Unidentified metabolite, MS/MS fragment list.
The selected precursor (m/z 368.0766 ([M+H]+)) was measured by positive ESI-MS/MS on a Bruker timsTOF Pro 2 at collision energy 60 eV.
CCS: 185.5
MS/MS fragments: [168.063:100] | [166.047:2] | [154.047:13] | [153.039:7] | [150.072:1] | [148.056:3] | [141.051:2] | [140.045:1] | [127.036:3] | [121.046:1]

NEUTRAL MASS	367.0690
PRECURSOR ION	C17H16F2NO4S+
FRAGMENTS	168.063 C9H8F2N+, 154.047 C8H6F2N+, 148.056 C9H7FN+
FORMULA	C17H15F2NO4S
RDBE	10
GROUPS	carboxylic acid; aniline nitrogen; sulfonamide; benzene ring; aryl fluoride
SMILES	Cc1ccc(S(=O)(=O)N2CCCc3c(F)cc(F)cc32)cc1C(=O)O
